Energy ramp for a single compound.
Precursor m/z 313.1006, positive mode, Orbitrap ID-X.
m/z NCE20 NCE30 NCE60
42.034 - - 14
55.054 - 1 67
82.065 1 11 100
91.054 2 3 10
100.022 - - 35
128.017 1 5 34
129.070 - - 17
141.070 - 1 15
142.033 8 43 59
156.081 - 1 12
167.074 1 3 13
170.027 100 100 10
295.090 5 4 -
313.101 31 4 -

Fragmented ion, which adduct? [M+H]+
Can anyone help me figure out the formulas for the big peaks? 170.027 C7H8NO2S+; 167.074 C12H9N+; 156.081 C11H10N+; 142.033 C6H8NOS+; 129.070 C10H9+; 128.017 C5H6NOS+; 100.022 C4H6NS+; 42.034 C2H4N+
Which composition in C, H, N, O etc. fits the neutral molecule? C17H16N2O2S
Connectivity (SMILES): Cc1nc(SCC(=O)Nc2cccc3ccccc23)oc1C
